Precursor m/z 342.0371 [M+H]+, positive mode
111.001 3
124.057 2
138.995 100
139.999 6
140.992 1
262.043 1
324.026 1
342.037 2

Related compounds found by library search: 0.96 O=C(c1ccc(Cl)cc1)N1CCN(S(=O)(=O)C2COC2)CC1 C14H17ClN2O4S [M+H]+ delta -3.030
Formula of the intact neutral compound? C15H13ClFNO3S
Unsaturation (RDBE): 9
Structure, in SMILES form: CS(=O)(=O)Cc1cc(F)ccc1NC(=O)c1ccc(Cl)cc1
What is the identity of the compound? 4-chloro-N-[4-fluoro-2-(methanesulfonylmethyl)phenyl]benzamide
MS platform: Bruker timsTOF Pro 2
Energy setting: 20 eV
Collision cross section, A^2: 173.6
